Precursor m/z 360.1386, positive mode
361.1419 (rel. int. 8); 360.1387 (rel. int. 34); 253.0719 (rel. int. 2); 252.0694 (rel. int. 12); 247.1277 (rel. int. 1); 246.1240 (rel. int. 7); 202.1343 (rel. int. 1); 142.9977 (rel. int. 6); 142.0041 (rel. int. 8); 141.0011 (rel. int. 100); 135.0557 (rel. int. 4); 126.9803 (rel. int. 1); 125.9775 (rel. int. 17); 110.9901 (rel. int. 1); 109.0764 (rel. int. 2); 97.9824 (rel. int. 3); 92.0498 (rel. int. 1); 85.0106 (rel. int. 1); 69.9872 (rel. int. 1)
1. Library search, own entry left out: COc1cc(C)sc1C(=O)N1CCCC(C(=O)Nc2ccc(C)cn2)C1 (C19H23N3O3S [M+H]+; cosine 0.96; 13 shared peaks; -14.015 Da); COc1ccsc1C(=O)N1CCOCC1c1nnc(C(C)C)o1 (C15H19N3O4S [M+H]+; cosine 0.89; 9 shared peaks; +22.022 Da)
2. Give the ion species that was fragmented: [M+H]+
3. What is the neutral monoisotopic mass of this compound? 359.1304
4. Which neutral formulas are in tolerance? C23H18FNO2 (-2.3 ppm), C18H21N3O3S (+2.7 ppm), C16H18FN7S (-4.2 ppm); 79 CHNOPSFCl formulas within 10 ppm
5. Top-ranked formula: C18H21N3O3S
6. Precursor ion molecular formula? C18H22N3O3S+
7. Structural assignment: c1cc(NC(=O)C2CCCN(C(=O)c3sccc3OC)C2)ncc1C
8. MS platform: Bruker timsTOF Pro 2
9. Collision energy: 20/40/60 eV combined
10. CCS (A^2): 183.4
